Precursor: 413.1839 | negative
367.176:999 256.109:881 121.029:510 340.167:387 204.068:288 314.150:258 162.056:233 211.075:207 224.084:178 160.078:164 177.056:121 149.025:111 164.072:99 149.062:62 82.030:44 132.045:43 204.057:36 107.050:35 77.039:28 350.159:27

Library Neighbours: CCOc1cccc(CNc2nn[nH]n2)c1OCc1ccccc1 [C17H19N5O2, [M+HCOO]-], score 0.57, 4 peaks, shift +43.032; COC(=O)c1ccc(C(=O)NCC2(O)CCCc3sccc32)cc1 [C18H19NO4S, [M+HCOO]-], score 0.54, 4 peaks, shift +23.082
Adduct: [M+HCOO]-
Formula: C20H24N4O3
Fragments: 367.176 C20H23N4O3-, 340.167 C19H22N3O3-, 314.150 C17H20N3O3-, 256.109 C14H14N3O2-, 224.084 C13H10N3O-, 204.068 C11H10NO3-, 162.056 C9H8NO2-, 160.078 C10H10NO-
Neutral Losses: CH2O2 (formic acid from the adduct) to 367.176
Name: N-cyclopropyl-4-[2-(1-ethyl-1H-pyrazol-4-yl)morpholine-4-carbonyl]benzamide
Smiles: C1CN(C(=O)c2ccc(C(=O)NC3CC3)cc2)CC(c2cnn(CC)c2)O1
Instrument: Bruker timsTOF Pro 2
Collision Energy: 40 eV
Ccs: 201.2
